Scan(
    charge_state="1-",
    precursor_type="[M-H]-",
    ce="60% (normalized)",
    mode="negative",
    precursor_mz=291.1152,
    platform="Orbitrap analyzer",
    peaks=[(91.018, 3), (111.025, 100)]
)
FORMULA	C15H17FN2O3
SMILES	Cc1n[nH]c(C)c1CCCOc1cc(C(=O)O)ccc1F
NAME	Acoramidis
